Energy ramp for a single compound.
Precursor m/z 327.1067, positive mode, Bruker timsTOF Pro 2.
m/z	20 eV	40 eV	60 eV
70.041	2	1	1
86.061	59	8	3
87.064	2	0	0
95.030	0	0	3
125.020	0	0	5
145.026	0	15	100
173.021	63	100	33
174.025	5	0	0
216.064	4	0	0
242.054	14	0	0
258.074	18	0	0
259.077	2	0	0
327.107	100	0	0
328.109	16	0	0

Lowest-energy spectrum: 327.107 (C14H14F3N4O2+) on top. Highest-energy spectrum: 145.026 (C7H4F3+) on top.
adduct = [M+H]+
fragments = 258.074 C12H11F3NO2+, 173.021 C8H4F3O+, 145.026 C7H4F3+, 86.061 C4H8NO+
formula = C14H13F3N4O2
smiles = O=C(c1ccc(C(F)F)c(F)c1)N1CCOCC1c1nc[nH]n1
